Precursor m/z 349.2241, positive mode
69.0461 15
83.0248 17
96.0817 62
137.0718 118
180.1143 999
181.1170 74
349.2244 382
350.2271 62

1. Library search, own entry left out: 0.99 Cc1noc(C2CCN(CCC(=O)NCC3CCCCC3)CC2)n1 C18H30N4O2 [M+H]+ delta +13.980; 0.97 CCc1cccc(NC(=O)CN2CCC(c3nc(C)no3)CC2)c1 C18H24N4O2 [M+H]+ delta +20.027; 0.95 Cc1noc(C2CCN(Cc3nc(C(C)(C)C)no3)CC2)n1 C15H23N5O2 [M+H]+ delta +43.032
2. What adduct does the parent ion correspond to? [M+H]+
3. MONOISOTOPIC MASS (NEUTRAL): 348.2161
4. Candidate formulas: C18H28N4O3 (+2.0 ppm), C17H33ClN2O3 (-3.3 ppm), C13H29ClN8O (+4.4 ppm), C13H28F4N4O2 (+5.7 ppm), C16H27F3N4O (+9.0 ppm); 22 CHNOPSFCl formulas within 10 ppm
5. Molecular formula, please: C18H28N4O3
6. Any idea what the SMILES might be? Cc1noc(C2CCN(CC(=O)N3CCOC4CCCCC43)CC2)n1
7. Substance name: 2-[4-(3-methyl-1,2,4-oxadiazol-5-yl)piperidin-1-yl]-1-(octahydro-2H-1,4-benzoxazin-4-yl)ethan-1-one
8. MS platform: Bruker timsTOF Pro 2
9. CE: 20/40/60 eV combined
10. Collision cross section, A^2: 192.5
